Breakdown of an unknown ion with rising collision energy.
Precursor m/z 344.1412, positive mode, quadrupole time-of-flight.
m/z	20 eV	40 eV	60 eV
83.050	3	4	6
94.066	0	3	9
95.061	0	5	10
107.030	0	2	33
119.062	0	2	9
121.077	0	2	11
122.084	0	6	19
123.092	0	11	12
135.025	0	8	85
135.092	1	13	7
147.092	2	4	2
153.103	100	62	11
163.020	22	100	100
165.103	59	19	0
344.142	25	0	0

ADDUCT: [M+H]+
FORMULA: C18H18FN3O3
SMILES: Cn1nccc1C1OCCC1CNC(=O)c1ccc(F)c2occc12
